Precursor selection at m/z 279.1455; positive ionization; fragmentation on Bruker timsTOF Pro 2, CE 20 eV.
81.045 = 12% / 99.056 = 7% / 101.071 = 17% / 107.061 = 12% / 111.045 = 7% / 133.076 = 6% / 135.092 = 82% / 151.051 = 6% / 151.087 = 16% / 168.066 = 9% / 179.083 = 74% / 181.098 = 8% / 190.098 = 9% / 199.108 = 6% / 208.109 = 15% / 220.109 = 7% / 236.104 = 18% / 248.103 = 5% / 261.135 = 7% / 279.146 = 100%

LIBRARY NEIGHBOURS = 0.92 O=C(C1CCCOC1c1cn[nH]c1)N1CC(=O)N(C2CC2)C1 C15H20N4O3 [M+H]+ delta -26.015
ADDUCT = [M+H]+
CANDIDATE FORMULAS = C13H18N4O3 (+1.2 ppm), C10H19FN4O4 (-2.9 ppm), C8H19ClN8O (+4.3 ppm); 13 CHNOPSFCl formulas within 10 ppm
FORMULA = C13H18N4O3
FRAGMENTS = 236.104 C11H14N3O3+; 208.109 C10H14N3O2+; 179.083 C9H11N2O2+; 151.087 C8H11N2O+; 135.092 C8H11N2+; 107.061 C6H7N2+; 101.071 C4H9N2O+; 81.045 C4H5N2+
SMILES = CN1CN(C(=O)C2CCCOC2c2cn[nH]c2)CC1=O
